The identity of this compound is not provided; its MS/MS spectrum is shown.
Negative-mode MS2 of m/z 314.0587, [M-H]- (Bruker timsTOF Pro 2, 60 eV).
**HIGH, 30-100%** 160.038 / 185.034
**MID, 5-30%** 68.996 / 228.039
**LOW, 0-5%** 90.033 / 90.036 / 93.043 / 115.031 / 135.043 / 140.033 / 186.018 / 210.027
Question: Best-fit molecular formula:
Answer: C13H12F3N3OS
Question: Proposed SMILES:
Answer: Cc1nc(C(F)(F)F)ccc1C(=O)Nc1nc(C)c(C)s1
Question: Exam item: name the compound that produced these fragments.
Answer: N-(4,5-dimethyl-1,3-thiazol-2-yl)-2-methyl-6-(trifluoromethyl)pyridine-3-carboxamide
